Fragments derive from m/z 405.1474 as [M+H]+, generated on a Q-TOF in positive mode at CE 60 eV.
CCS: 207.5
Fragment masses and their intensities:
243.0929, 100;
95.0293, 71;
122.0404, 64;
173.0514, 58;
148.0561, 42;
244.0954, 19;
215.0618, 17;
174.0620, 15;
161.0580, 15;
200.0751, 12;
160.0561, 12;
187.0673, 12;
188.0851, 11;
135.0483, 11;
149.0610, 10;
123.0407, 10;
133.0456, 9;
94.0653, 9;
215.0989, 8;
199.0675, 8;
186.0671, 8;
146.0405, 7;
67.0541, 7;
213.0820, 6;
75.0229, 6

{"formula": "C21H17FN6O2", "smiles": "O=C(Oc1ccc(-n2cnnn2)cc1)c1nn(-c2ccc(F)cc2)c2c1CCCC2"}
